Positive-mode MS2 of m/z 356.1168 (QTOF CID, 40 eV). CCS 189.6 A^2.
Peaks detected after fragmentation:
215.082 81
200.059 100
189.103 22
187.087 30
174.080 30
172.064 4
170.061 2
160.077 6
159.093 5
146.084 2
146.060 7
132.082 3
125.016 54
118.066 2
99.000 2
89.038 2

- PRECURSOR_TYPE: [M+H]+
- Provide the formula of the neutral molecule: C19H18ClN3O2
- Putative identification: N-[(4-chlorophenyl)methyl]-3-(2-methoxyphenyl)-1-methyl-1H-pyrazole-4-carboxamide
- Tentative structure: COc1ccccc1-c1nn(C)cc1C(=O)NCc1ccc(Cl)cc1
